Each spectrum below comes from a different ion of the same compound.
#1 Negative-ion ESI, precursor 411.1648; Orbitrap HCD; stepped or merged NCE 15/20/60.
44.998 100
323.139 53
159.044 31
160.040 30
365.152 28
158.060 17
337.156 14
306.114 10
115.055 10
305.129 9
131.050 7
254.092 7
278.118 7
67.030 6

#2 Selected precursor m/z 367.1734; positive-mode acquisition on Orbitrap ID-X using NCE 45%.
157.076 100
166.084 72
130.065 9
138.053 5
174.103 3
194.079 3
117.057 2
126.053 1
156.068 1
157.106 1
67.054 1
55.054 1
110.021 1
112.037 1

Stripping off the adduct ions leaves 366.1666 from 411.1648 as [M+HCOO]-, 366.1661 from 367.1734 as [M+H]+.
Formula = C18H21F3N4O
Fragments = from the [M+H]+ precursor, 174.103 C10H12N3+, 166.084 C7H11F3N+, 157.076 C10H9N2+, 138.053 C5H7F3N+, 130.065 C9H8N+
Smiles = c1cccc(CNC(=O)C2CCCN(CC(F)(F)F)C2)c1-n1cccn1
